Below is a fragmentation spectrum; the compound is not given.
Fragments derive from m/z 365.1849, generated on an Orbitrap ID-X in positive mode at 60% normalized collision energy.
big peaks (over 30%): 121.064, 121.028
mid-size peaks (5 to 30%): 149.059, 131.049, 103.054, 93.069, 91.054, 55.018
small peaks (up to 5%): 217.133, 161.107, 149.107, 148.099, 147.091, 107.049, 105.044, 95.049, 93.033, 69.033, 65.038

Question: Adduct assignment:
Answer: [M+H]+
Question: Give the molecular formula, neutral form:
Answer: C22H24N2O3
Question: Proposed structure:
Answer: CCOc1ccccc1C(=O)Nc1ccc2c(c1)CCCN2C(=O)C1CC1
